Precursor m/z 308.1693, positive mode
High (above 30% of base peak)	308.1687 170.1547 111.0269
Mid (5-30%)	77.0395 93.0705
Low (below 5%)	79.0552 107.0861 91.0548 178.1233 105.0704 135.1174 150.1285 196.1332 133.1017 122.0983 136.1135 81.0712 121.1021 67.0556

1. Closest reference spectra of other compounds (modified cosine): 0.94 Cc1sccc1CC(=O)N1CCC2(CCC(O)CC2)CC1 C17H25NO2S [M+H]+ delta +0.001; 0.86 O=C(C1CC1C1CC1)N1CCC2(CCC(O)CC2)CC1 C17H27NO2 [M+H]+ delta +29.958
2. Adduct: [M+H]+
3. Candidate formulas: C15H19F2N5 (+3.8 ppm), C17H25NO2S (+4.6 ppm), C9H21N7O5 (+5.2 ppm), C14H29NO2S2 (-6.3 ppm); 16 CHNOPSFCl formulas within 10 ppm
4. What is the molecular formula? C17H25NO2S
5. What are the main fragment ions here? 170.1547 C10H20NO+; 111.0269 C6H7S+; 93.0705 C7H9+; 79.0552 C6H7+; 77.0395 C6H5+
6. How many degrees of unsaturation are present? 6
7. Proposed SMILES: CC(C(=O)N1CCC2(CCC(O)CC2)CC1)c1ccsc1
8. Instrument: Bruker timsTOF Pro 2
9. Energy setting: stepped 20/40/60 eV
10. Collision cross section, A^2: 175.3
